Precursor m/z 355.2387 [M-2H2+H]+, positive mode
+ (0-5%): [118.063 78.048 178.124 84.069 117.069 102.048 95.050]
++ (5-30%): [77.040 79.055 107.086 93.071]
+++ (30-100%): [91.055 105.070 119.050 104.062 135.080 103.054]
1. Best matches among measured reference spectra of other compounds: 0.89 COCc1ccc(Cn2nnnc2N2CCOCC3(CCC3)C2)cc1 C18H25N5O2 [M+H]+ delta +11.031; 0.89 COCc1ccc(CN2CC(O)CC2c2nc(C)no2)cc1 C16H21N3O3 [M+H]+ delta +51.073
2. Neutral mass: 358.2620
3. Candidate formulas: C19H35FN2O3 (-1.2 ppm), C22H34N2O2 (+1.9 ppm), C21H39ClO2 (-3.2 ppm), C17H34F4N2O (+5.6 ppm), C19H38N2O2S (-7.5 ppm); 15 CHNOPSFCl formulas within 10 ppm
4. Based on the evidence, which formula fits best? C22H34N2O2
5. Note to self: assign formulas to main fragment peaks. 135.080 C9H11O+; 119.050 C8H7O+; 105.070 C8H9+; 104.062 C8H8+; 91.055 C7H7+
6. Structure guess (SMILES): O=C(CC1CCCCC1O)NCC1CCCCN(Cc2ccccc2)C1
7. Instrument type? Bruker timsTOF Pro 2
8. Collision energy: 60 eV
9. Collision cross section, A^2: 202.2
